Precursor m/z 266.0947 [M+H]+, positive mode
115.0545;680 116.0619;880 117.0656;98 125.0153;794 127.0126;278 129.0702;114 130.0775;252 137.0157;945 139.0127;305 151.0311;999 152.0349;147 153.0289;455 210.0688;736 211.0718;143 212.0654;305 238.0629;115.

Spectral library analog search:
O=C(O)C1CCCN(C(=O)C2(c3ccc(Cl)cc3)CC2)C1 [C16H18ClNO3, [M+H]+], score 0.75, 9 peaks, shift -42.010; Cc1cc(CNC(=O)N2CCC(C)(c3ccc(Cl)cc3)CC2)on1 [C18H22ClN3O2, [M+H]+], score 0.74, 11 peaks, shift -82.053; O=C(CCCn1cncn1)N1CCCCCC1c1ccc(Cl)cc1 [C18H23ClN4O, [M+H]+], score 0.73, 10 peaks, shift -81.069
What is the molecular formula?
C14H16ClNO2
Q: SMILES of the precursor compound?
O=C(N1CC(O)C1)C1(c2ccc(Cl)cc2)CCC1
Substance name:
1-[1-(4-chlorophenyl)cyclobutanecarbonyl]azetidin-3-ol
Which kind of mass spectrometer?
Bruker timsTOF Pro 2
Energy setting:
40 eV
CCS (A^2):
159.7
